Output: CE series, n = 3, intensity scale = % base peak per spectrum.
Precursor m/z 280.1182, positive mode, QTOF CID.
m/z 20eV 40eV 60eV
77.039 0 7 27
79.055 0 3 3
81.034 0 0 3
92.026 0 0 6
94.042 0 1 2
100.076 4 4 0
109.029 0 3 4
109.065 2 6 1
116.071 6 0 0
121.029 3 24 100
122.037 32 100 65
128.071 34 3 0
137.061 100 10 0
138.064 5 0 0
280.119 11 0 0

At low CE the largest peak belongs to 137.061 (C8H9O2+); by high CE, 121.029 (C7H5O2+) is largest.
1. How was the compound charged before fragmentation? [M+H]+
2. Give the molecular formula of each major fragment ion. 137.061 C8H9O2+; 128.071 C6H10NO2+; 122.037 C7H6O2+; 121.029 C7H5O2+; 77.039 C6H5+
3. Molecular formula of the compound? C14H17NO5
4. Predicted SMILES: COc1ccccc1OCC(=O)N(CC(=O)O)C1CC1
